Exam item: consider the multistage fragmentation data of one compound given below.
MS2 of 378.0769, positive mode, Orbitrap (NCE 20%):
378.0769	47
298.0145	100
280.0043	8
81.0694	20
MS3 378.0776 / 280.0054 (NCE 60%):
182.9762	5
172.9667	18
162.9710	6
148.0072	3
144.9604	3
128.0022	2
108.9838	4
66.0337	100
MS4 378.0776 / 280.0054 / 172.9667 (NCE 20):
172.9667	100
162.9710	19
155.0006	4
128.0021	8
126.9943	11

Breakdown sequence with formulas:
C18H18Cl2N3O2+, minus C6H10O gives C12H8Cl2N3O+
adduct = [M+H-H2O]+
formula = C18H19Cl2N3O3
smiles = CN(CC1(O)CCCC1)C(=O)c1ccc(Oc2cccc(Cl)c2Cl)nn1
